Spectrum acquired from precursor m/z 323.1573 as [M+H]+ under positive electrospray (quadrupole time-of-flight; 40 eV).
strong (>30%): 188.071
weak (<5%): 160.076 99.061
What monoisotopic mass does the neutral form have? 322.1493. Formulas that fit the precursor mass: C20H22N2S (-1.1 ppm), C17H20F2N2O2 (+2.3 ppm), C15H19F5N2 (+9.9 ppm); 37 CHNOPSFCl formulas within 10 ppm. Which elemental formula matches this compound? C17H20F2N2O2. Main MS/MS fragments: 188.071 C11H10NO2+; 160.076 C10H10NO+. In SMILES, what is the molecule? CN1C(=O)CCc2cc(C(=O)NCC3CCCC3(F)F)ccc21. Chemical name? N-[(2,2-difluorocyclopentyl)methyl]-1-methyl-2-oxo-1,2,3,4-tetrahydroquinoline-6-carboxamide.
